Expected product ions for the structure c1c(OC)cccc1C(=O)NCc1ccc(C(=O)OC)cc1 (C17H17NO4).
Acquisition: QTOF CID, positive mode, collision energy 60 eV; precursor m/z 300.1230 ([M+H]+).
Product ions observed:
Mass	77.039	78.046	89.039	90.047	91.054	92.026	106.042	118.042	121.065	149.060
int	29.5	18.3	9.1	26.1	24.9	3.0	6.5	13.2	100.0	3.3
ion	C6H5+	C6H6+	C7H5+	C7H6+	C7H7+	C6H4O+	C7H6O+	C8H6O+	C8H9O+	C9H9O2+
